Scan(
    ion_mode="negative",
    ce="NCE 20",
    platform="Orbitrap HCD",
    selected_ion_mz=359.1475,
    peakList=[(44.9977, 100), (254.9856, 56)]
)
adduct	[M+HCOO]-
candidate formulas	C15H18N6O2 (+0.6 ppm), C11H23FN2O7 (+1.2 ppm), C12H22ClF3N4 (+2.5 ppm), C20H23FS (-3.7 ppm); 20 CHNOPSFCl formulas within 5 ppm
formula	C15H18N6O2
smiles	Cn1nncc1C(=O)N1CCN(c2ccc(C(N)=O)cc2)CC1
